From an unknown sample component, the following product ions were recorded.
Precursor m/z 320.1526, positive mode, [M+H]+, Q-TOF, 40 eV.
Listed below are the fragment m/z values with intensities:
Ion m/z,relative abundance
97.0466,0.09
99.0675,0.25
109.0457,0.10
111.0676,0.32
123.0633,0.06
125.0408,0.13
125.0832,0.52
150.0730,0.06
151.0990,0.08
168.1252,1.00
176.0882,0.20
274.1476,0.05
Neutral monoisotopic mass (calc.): 319.1445
Identify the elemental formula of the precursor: C15H19FN5O2+
Which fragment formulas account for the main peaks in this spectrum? 176.0882 C11H11FN+, 125.0408 C7H6FO+, 99.0675 C3H7N4+
Fragment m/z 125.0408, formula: C7H6FO+
The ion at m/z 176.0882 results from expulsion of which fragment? C4H8N4O2
What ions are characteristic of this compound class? 109.0457 = fluorobenzyl
Which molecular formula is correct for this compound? C15H18FN5O2
Number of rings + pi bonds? 9
Which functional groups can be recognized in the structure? carboxylic acid, tertiary amine, aniline nitrogen, benzene ring, piperazine, aryl fluoride
What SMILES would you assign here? Cn1cnnc1N1CCN(C(C(=O)O)c2ccccc2F)CC1
